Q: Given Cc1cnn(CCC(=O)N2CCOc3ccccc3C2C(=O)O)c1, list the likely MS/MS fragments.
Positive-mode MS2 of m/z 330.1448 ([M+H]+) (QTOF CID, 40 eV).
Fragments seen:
msms = [(83.061, 0.63), (95.061, 0.03), (98.061, 0.10), (121.065, 0.03), (131.049, 0.02), (133.028, 0.02), (137.072, 0.25), (148.077, 1.00), (149.061, 0.05), (192.066, 0.03), (194.082, 0.04), (202.087, 0.10), (248.094, 0.03)]
